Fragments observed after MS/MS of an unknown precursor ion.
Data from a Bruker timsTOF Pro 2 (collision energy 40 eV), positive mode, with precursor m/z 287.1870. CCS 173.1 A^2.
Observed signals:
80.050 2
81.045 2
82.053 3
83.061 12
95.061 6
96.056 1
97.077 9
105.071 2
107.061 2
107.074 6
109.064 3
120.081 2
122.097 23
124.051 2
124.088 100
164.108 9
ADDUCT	[M+H]+
FRAGMENTS	164.108 C10H14NO+, 124.088 C6H10N3+, 122.097 C8H12N+, 107.074 C7H9N+, 95.061 C5H7N2+, 83.061 C4H7N2+, 82.053 C4H6N2+
FORMULA	C16H22N4O
SMILES	Cc1ccc(NC(=O)CC(C)Nc2cnn(C)c2)c(C)c1
